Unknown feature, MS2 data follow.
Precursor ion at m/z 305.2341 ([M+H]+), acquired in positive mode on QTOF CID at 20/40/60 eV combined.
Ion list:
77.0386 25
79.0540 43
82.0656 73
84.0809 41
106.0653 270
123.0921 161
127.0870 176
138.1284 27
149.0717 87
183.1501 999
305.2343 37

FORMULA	C17H28N4O
SMILES	Cc1cccnc1CNC(=O)NCC1CCN(CC(C)C)C1
